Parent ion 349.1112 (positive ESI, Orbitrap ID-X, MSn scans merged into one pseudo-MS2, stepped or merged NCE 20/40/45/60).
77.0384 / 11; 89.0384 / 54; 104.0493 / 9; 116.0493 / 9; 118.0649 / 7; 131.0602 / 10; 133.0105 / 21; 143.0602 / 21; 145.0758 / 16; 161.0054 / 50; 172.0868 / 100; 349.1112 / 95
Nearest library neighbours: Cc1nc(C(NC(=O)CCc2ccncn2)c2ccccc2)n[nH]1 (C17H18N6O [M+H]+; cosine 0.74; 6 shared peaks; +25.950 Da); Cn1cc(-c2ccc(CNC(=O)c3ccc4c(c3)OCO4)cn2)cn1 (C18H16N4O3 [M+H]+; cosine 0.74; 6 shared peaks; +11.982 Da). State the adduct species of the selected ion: [M+H]+. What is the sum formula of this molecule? C19H16N4OS. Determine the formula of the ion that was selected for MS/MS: C19H17N4OS+. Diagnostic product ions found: 77.0384 = phenyl. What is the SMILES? Cn1cc(-c2ccc(CNC(=O)c3cc4ccccc4s3)cn2)cn1.
